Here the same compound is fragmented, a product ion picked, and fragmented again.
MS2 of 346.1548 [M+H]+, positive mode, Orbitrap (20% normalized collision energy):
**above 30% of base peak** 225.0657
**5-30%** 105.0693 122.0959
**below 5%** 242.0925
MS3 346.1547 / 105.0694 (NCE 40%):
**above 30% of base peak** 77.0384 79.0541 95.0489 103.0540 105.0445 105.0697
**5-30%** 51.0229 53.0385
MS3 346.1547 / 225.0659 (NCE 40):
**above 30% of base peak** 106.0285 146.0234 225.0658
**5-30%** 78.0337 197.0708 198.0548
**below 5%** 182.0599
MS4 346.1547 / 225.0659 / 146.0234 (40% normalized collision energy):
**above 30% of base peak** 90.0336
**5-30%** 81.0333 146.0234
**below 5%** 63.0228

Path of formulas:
C21H20N3O2+, minus C13H11N3O2 gives C8H9+
C21H20N3O2+, minus C8H11N gives C13H9N2O2+, minus C5H5N gives C8H4NO2+
Q: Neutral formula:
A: C21H19N3O2
Q: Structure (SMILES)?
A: CC(NC(=O)c1ccccc1NC(=O)c1cccnc1)c1ccccc1
